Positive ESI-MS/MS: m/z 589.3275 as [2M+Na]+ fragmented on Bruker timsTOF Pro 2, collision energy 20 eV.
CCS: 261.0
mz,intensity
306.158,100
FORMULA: C17H21N3O
